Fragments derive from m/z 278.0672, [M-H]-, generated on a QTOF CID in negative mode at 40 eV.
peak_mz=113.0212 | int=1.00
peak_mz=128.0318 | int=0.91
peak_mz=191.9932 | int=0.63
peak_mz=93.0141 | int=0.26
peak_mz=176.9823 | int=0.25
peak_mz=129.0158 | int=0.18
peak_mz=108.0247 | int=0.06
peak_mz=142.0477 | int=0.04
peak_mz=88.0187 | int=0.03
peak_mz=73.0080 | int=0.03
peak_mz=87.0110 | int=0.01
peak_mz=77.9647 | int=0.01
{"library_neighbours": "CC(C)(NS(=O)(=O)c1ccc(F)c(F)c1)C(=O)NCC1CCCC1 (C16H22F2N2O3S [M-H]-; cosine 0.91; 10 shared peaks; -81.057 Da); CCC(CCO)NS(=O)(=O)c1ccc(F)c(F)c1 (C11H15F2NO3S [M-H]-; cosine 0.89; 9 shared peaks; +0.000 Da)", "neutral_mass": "279.0741", "formula": "C11H15F2NO3S", "fragments": "191.9932 C6H4F2NO2S-, 176.9823 C6H3F2O2S-, 113.0212 C6H3F2-, 93.0141 C6H2F-, 73.0080 C6H-", "smiles": "CCCC(O)CNS(=O)(=O)c1cc(F)cc(F)c1"}
